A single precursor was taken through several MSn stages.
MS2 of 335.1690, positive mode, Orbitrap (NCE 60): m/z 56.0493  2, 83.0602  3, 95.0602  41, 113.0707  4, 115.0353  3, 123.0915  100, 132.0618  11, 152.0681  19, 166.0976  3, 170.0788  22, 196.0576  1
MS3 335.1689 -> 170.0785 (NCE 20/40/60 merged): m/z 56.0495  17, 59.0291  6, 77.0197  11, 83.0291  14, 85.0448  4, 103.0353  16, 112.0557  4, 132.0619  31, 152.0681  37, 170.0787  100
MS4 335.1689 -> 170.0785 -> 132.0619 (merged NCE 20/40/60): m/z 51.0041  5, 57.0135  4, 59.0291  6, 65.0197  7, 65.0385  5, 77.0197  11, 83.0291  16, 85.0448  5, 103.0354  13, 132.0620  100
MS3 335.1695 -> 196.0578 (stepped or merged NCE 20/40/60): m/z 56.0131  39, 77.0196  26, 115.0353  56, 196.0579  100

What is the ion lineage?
C14H22F3N4O2+ -(C8H11N3O)-> C6H11F3NO+ -(FH3O)-> C6H8F2N+
C14H22F3N4O2+ -(C7H13N3)-> C7H9F3NO2+
By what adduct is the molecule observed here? [M+H]+
Elemental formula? C14H21F3N4O2
Assigned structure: Cc1cc(CC(C)NC(=O)N2CCC(O)(C(F)(F)F)CC2)n[nH]1
